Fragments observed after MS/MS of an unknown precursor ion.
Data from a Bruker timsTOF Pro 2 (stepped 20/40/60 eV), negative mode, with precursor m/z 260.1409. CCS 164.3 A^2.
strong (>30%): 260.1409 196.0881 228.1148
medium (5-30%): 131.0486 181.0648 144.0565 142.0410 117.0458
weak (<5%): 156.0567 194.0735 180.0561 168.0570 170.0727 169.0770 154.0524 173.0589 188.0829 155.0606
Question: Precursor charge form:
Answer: [M-H]-
Question: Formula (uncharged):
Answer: C14H19N3O2
Question: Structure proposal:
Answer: COCC1CC(OC)CN1c1nc2ccccc2[nH]1
